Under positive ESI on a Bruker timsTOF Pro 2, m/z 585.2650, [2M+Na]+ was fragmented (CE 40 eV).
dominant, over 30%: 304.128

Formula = C13H19N3O4
Precursor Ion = C26H38N6NaO8+
Fragments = 304.128 C13H19N3NaO4+
